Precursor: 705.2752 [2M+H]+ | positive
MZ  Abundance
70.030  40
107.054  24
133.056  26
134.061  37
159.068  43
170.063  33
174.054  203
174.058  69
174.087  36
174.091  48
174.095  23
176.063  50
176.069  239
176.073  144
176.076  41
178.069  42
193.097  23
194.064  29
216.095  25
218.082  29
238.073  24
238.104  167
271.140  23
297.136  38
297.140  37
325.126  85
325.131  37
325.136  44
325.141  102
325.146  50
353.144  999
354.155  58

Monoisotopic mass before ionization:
352.1347
Chemical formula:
C16H18F2N4O3
2D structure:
COc1cccc(-n2cc(C(=O)N3CCOCC3CC(F)F)nn2)c1
State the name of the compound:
3-(2,2-difluoroethyl)-4-[1-(3-methoxyphenyl)-1H-1,2,3-triazole-4-carbonyl]morpholine
Which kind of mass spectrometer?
Bruker timsTOF Pro 2
Energy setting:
20/40/60 eV combined
